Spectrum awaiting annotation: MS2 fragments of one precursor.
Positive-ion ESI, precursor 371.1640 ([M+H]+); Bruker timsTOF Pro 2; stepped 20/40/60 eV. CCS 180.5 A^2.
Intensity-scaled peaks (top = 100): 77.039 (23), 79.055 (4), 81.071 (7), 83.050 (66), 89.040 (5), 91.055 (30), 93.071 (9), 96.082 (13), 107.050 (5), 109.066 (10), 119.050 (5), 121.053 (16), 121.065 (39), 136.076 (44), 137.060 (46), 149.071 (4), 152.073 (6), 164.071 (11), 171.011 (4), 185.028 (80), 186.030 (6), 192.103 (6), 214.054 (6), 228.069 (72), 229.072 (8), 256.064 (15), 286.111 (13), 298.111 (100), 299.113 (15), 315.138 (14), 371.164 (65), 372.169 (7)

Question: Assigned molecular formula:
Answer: C17H26N2O5S
Question: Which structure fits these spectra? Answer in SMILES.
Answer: CCC(=O)NCc1cc(S(=O)(=O)N(C)CC2CCOC2)ccc1OC
